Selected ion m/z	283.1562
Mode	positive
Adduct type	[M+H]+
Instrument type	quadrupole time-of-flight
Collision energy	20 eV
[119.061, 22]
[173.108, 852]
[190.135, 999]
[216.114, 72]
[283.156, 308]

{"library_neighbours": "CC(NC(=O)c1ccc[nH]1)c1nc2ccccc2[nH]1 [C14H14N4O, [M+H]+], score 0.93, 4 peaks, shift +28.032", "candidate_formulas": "C16H18N4O (+3.1 ppm), C16H26S2 (+4.7 ppm), C11H24FN2O3P (-6.9 ppm), C12H24ClFN2O2 (-7.5 ppm), C9H15FN10 (+8.5 ppm); 20 CHNOPSFCl formulas within 10 ppm", "formula": "C16H18N4O", "fragments": "216.114 C12H14N3O+, 190.135 C11H16N3+, 173.108 C11H13N2+", "groups": "amide, benzene ring, imidazole", "smiles": "CC(C)C(NC(=O)c1ccc[nH]1)c1nc2ccccc2[nH]1"}
